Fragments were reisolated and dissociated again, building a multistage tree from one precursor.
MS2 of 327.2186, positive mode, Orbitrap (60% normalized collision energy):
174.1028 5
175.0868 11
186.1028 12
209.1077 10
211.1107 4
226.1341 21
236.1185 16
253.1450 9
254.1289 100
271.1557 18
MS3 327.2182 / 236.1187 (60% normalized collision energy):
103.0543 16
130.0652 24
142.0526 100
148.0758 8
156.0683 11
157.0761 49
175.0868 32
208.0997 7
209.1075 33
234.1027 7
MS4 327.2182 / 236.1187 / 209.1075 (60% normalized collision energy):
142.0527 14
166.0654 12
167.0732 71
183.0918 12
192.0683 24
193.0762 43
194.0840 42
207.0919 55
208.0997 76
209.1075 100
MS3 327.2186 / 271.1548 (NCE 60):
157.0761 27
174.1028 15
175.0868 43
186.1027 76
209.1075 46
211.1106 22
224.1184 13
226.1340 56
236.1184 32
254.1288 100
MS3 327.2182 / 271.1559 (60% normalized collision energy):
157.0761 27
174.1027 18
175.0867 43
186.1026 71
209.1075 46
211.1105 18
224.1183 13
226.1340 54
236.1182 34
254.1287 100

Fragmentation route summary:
C19H27N4O+, minus C4H13NO gives C15H14N3+, minus CHN gives C14H13N2+
C19H27N4O+, minus C4H8 gives C15H19N4O+
C19H27N4O+, minus C4H8 gives C15H19N4O+
Which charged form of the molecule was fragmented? [M+H]+. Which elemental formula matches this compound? C19H26N4O. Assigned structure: c1cc(N2CCC(C(=O)NC(C)(C)C)C2)nc2nc(C)cc(C)c12. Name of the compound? N-tert-butyl-1-(5,7-dimethyl-1,8-naphthyridin-2-yl)pyrrolidine-3-carboxamide.
